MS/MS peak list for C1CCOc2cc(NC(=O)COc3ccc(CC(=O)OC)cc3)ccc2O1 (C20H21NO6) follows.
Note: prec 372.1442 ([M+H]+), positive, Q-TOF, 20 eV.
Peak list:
strong (>30%): 178.087 312.124 372.145
medium (5-30%): 147.044 166.087 179.071 206.081 207.089
weak (<5%): 119.049 148.040 163.075 165.079
